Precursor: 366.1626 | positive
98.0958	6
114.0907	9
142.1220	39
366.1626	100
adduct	[M+H]+
formula	C21H23N3OS
fragments	142.1220 C8H16NO+, 114.0907 C6H12NO+, 98.0958 C6H12N+
smiles	N#Cc1ccc2c(c1)N(CCCN1CCC(O)CC1)c1ccccc1S2
name	periciazine
instrument	Orbitrap ID-X
collision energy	20% (normalized)
